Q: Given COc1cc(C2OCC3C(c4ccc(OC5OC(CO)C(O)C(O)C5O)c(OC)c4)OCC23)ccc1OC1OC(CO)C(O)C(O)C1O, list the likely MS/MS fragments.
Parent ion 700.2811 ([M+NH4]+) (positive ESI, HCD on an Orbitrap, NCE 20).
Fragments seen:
above 30% of base peak | 175.076 205.086 235.097 341.139
5-30% | 137.060 187.076 323.128
below 5% | 145.050 180.087 189.091 217.086 271.097 291.102 311.128
